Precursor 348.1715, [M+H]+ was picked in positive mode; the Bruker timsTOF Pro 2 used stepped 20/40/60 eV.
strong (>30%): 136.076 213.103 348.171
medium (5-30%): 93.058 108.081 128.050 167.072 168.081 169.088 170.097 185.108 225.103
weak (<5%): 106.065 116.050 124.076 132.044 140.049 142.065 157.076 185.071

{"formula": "C21H21N3O2", "groups": "amide, benzene ring, pyridine", "smiles": "Cc1cc(C)c(CNC(=O)c2cc(C3CC3)nc3ccccc23)c(=O)[nH]1", "name": "2-cyclopropyl-N-[(4,6-dimethyl-2-oxo-1,2-dihydropyridin-3-yl)methyl]quinoline-4-carboxamide"}
